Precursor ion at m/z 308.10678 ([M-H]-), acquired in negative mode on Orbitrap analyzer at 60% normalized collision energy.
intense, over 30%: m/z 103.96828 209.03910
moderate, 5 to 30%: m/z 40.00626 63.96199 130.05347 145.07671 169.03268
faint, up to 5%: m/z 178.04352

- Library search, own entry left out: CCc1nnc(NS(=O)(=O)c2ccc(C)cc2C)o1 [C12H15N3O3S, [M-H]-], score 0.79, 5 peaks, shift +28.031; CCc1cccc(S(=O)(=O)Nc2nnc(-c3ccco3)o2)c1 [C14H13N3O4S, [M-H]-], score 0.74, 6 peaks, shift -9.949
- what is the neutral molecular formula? C14H19N3O3S
- MS2 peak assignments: 169.03268 C8H9O2S-; 63.96199 O2S-; 40.00626 CN2-
- Structure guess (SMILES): c1(C(C)(C)C)nnc(NS(=O)(=O)c2ccccc2CC)o1
